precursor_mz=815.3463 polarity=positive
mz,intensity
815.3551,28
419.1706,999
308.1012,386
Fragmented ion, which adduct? [2M+Na]+. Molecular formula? C21H24N4O4. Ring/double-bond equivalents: 12. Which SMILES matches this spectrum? O=C(Nc1cccc(C(=O)N2CCCCC2C(=O)O)c1)c1n[nH]c2c1CCCC2. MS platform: Bruker timsTOF Pro 2. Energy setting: stepped 20/40/60 eV. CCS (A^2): 282.2.
